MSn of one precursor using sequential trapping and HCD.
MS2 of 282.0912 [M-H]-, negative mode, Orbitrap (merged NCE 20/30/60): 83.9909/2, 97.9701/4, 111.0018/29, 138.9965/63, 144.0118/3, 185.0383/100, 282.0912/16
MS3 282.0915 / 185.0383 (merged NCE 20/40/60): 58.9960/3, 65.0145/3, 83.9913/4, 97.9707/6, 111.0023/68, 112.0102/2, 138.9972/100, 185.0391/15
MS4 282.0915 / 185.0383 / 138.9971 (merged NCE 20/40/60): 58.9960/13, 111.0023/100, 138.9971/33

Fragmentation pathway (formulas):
C12H16N3O3S-, minus C5H7NO gives C7H9N2O2S-, minus C2H6O gives C5H3N2OS-
What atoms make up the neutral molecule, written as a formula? C12H17N3O3S
Putative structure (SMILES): C(C)OC(=O)c1sc(NC(=O)NCC2CC2)nc1C
